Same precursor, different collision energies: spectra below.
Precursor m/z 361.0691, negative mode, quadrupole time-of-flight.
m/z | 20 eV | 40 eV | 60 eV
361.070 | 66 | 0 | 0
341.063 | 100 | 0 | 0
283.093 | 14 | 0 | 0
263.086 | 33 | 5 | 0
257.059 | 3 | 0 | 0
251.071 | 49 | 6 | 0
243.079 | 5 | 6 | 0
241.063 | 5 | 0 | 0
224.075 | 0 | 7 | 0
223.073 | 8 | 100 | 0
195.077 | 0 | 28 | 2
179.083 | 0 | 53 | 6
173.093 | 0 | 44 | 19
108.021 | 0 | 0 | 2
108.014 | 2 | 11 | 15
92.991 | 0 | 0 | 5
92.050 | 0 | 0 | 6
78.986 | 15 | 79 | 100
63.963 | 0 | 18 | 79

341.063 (C11H15F2N2O6S-) rules the low-energy spectrum, and 78.986 (CH3O2S-) rules the high-energy one.
- What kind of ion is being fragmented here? [M-H]-
- What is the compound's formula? C11H17F3N2O6S
- Predicted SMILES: CS(=O)(=O)N(CC(=O)O)CC1CN(C(=O)CC(F)(F)F)CCO1
